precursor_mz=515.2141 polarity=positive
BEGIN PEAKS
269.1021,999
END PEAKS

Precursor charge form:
[2M+Na]+
What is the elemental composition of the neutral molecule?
C12H14N4O2
Annotate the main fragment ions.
269.1021 C12H14N4NaO2+
Instrument:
Bruker timsTOF Pro 2
Collision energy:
20 eV
CCS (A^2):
221.3
